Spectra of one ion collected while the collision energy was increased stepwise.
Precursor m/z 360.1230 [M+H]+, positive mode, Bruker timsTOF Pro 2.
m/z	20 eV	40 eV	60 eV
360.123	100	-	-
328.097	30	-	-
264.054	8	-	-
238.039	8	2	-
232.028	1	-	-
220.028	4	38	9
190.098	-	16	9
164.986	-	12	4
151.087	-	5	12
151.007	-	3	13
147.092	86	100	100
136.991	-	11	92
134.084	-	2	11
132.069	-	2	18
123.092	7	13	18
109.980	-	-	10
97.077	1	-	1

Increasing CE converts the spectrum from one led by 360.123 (C17H19ClN5O2+) to one led by 147.092 (C9H11N2+).
Q: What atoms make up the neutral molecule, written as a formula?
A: C17H18ClN5O2
Q: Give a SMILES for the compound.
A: COC1CC(c2nc(C)c(C)[nH]2)N(C(=O)c2ncc(C#N)cc2Cl)C1
